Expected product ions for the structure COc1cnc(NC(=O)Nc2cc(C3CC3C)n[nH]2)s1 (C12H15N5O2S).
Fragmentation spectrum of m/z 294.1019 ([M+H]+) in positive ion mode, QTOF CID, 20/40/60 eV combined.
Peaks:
{88.010 (15), 89.007 (3), 96.056 (3), 110.036 (4), 116.005 (29), 122.036 (63), 131.028 (100), 136.051 (4), 138.103 (7), 164.083 (74), 294.103 (2)}
